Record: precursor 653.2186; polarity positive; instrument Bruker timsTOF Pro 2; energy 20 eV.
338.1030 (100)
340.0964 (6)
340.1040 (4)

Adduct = [2M+Na]+
Formula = C14H21NO5S
